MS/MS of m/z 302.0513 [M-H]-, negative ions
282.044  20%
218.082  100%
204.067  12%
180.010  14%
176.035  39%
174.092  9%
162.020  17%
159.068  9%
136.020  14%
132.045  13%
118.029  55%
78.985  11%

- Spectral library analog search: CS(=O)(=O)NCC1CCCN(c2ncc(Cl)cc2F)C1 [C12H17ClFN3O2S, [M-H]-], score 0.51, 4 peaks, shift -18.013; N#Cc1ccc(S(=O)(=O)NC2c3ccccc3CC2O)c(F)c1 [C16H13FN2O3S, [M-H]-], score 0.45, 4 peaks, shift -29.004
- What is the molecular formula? C12H14FNO5S
- Rings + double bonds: 6
- Compound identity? 4-fluoro-3-(2-methanesulfonyl-2-methylpropanamido)benzoic acid
- Identify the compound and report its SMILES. c1(NC(=O)C(C)(C)S(C)(=O)=O)cc(C(=O)O)ccc1F
- MS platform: Bruker timsTOF Pro 2
- Which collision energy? stepped 20/40/60 eV
- CCS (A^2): 250.1
